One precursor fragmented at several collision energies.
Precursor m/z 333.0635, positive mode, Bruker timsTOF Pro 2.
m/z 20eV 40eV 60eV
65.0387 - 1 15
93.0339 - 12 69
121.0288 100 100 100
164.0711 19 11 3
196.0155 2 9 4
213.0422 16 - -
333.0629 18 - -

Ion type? [M+H]+. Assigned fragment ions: 213.0422 C5H8F3N4S+, 164.0711 C9H10NO2+, 121.0288 C7H5O2+, 93.0339 C6H5O+, 65.0387 C5H5+. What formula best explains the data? C12H11F3N4O2S. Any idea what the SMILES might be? N(CCNc1nnc(C(F)(F)F)s1)C(=O)c1ccc(O)cc1.
